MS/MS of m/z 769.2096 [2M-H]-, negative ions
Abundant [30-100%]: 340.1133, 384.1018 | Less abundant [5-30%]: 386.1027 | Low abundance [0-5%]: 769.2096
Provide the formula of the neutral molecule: C19H19N3O4S
What's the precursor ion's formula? C38H37N6O8S2-
Instrument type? Bruker timsTOF Pro 2
CE: 20 eV
CCS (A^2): 210.2
